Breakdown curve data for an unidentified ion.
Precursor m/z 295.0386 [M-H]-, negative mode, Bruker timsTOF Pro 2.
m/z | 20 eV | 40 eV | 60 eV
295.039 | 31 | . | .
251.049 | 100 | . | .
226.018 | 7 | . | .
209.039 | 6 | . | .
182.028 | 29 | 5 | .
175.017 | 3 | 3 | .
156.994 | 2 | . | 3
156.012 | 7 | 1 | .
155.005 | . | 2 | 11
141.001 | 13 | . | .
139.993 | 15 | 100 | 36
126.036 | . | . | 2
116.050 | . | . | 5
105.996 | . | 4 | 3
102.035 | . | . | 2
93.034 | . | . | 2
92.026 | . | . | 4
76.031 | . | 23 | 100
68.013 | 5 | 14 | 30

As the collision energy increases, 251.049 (C11H11N2O3S-) gives way to 76.031 (C6H4-) as the dominant ion.
Q: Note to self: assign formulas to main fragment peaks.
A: 251.049 C11H11N2O3S-; 182.028 C8H8NO2S-; 155.005 C6H5NO2S-; 141.001 C6H5O2S-; 139.993 C6H4O2S-; 76.031 C6H4-; 68.013 C3H2NO-
Q: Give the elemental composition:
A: C12H12N2O5S
Q: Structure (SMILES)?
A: CC(NS(=O)(=O)c1ccc(C(=O)O)cc1)c1ccon1
